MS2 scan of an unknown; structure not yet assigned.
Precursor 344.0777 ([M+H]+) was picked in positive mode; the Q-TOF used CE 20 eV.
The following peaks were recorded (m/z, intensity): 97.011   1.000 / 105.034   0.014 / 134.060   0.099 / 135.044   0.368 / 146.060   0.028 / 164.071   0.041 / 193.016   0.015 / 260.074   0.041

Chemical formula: C18H17NO2S2. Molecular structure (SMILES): O=C(c1cccc(CO)c1)N(Cc1cccs1)Cc1cccs1. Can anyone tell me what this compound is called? 3-(hydroxymethyl)-N,N-bis[(thiophen-2-yl)methyl]benzamide.
